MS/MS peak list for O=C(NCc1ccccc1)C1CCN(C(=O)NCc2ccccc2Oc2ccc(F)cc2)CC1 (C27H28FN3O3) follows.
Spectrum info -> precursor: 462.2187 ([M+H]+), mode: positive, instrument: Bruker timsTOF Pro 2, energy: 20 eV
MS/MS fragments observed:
112.0759 -- 15 C6H10NO+
201.0717 -- 100 C13H10FO+
217.1338 -- 5 C13H17N2O+
219.1500 -- 9
243.1128 -- 3 C14H15N2O2+
245.1287 -- 7 C14H17N2O2+
260.1395 -- 4 C14H18N3O2+
419.2118 -- 4
462.2192 -- 55 C27H29FN3O3+
CCS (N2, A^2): 210.9
